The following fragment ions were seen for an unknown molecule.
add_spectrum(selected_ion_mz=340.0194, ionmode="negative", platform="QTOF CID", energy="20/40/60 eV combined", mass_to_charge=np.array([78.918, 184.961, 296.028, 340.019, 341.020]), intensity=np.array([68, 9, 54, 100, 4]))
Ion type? [M-H]-
Molecular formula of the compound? C14H16BrNO4
Report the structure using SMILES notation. COc1cc(Br)ccc1C(=O)N1CCCC(C(=O)O)C1
Name: 1-(4-bromo-2-methoxybenzoyl)piperidine-3-carboxylic acid
